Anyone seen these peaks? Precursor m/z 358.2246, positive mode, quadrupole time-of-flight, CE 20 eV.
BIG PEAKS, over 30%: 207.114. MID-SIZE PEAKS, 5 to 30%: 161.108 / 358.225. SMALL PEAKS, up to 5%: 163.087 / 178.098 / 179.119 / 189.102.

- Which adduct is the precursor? [M+H]+
- Which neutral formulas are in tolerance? C11H29ClFN9O (+1.6 ppm), C17H32N3O3P (-2.3 ppm), C19H27N5O2 (+2.4 ppm), C16H31N5O2S (-7.1 ppm), C12H32N5O5P (+9.0 ppm); 29 CHNOPSFCl formulas within 10 ppm
- Formula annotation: C19H27N5O2
- Assign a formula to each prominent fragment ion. 207.114 C11H15N2O2+, 179.119 C10H15N2O+, 161.108 C10H13N2+
- Which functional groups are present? amide, pyrrolidine, pyrazole
- Connectivity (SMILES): n1(CC)cc(C(=O)N2CCC(n3cc(C)cn3)C2)c(C2CCOCC2)n1
